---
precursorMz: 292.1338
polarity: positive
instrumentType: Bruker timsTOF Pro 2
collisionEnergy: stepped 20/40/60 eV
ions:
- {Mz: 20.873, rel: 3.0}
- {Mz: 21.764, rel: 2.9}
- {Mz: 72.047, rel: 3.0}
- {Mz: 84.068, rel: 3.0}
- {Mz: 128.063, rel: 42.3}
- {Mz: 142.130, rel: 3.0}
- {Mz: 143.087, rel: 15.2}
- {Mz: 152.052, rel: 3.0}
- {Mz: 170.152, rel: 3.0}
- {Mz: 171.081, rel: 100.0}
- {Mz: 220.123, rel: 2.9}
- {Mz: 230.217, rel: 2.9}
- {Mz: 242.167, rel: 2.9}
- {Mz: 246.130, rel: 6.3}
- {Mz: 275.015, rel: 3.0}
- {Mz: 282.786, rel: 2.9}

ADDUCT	[M+H]+
FORMULA	C19H17NO2
SMILES	COc1ccc2ccccc2c1CNC(=O)c1ccccc1
